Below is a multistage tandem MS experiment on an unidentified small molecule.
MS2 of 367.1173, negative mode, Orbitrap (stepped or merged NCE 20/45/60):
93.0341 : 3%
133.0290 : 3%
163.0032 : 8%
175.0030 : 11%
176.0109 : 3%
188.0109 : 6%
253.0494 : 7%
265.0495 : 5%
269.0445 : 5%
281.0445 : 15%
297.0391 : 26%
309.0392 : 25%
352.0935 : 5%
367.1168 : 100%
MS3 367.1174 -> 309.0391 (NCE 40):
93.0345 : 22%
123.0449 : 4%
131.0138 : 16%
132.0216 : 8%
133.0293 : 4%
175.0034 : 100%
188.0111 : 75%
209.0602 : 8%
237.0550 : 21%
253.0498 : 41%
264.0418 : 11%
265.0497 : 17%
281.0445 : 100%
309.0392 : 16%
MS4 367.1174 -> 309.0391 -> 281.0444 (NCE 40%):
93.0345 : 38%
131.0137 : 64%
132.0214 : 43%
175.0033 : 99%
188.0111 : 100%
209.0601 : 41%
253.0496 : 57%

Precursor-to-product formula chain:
C21H19O6- -(C4H10)-> C17H9O6- -(CO)-> C16H9O5-
1. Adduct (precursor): [M-H]-
2. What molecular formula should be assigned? C21H20O6
3. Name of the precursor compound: Icaritin
4. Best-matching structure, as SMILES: COc1ccc(-c2oc3c(CC=C(C)C)c(O)cc(O)c3c(=O)c2O)cc1
